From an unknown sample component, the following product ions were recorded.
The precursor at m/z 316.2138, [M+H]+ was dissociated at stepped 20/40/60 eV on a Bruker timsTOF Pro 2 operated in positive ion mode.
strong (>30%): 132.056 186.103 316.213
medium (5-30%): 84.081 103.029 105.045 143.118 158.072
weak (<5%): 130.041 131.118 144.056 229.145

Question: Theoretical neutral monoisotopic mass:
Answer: 315.2059
Question: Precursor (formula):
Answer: C17H26N5O+
Question: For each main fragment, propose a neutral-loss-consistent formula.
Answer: 229.145 C13H17N4+, 186.103 C11H12N3+, 158.072 C9H8N3+, 143.118 C7H15N2O+, 132.056 C7H6N3+, 105.045 C6H5N2+, 103.029 C6H3N2+, 84.081 C5H10N+
Question: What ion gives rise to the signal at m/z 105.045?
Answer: C6H5N2+
Question: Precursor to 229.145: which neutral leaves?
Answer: C4H9NO
Question: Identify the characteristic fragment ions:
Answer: 84.081 = tetrahydropyridinium (piperidine type)
Question: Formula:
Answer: C17H25N5O
Question: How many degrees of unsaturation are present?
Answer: 8
Question: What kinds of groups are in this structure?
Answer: amide; tertiary amine; aniline nitrogen; nitrile; pyridine; piperidine
Question: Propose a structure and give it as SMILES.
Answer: C1CC(N(C)CC(=O)NC(C)C)CCN1c1ccc(C#N)cn1
